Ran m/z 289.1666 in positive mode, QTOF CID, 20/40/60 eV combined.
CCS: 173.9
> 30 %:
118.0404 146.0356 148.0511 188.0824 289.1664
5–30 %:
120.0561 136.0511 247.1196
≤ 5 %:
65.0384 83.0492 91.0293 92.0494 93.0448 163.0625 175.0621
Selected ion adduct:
[M+H]+
Q: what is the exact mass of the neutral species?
288.1586
Formula, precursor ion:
C15H21N4O2+
Fragment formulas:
247.1196 C12H15N4O2+, 188.0824 C10H10N3O+, 148.0511 C7H6N3O+, 146.0356 C7H4N3O+, 118.0404 C6H4N3+
Fragment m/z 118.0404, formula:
C6H4N3+
What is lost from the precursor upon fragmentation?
C3H6 (propene) to 247.1196
Write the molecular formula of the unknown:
C15H20N4O2
Double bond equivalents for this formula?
8
functional_groups:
amide, pyridine, pyrazole
Putative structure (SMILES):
CC(C)n1ncc2cc(C(=O)NCC3CCOC3)cnc21
Title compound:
N-[(oxolan-3-yl)methyl]-1-(propan-2-yl)-1H-pyrazolo[3,4-b]pyridine-5-carboxamide
